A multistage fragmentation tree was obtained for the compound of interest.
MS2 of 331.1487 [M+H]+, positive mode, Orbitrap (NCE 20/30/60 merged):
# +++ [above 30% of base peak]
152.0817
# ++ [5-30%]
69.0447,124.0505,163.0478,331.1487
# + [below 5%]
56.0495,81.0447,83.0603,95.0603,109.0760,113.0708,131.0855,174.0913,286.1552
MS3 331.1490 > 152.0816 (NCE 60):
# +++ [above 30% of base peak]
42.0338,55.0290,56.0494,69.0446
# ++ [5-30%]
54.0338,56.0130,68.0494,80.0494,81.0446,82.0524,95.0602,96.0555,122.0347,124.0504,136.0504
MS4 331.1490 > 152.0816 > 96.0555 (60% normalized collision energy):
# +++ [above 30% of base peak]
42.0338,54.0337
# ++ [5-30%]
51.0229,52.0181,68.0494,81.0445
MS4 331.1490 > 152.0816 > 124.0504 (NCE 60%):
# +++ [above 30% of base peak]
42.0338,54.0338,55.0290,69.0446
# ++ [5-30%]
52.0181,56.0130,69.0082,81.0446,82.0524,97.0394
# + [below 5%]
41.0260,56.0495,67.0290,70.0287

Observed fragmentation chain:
C13H18F3N6O+ -(C6H8F3N3)-> C7H10N3O+ -(C3H4O)-> C4H6N3+
C13H18F3N6O+ -(C6H8F3N3)-> C7H10N3O+ -(C2H4)-> C5H6N3O+
FORMULA: C13H17F3N6O
SMILES: CCc1nn(C)cc1NC(=O)NCc1cc(C(F)(F)F)nn1C
